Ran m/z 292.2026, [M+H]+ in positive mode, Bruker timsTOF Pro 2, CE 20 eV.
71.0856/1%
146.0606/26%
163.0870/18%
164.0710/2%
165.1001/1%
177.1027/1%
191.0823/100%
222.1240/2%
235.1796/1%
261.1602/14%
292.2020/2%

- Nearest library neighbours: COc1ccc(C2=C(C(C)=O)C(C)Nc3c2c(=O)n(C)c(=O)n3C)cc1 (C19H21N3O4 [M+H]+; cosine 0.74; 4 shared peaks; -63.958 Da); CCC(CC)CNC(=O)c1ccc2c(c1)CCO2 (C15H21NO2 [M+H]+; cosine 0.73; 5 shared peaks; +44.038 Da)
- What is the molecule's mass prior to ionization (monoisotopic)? 291.1947
- Neutral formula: C16H25N3O2
- Report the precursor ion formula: C16H26N3O2+
- Fragment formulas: 261.1602 C15H21N2O2+, 191.0823 C10H11N2O2+, 163.0870 C9H11N2O+, 146.0606 C9H8NO+
- Which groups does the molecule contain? amide, aniline nitrogen, benzene ring
- Putative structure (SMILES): CCC(C)(C)NC(=O)CNc1cccc(C)c1C(=O)NC
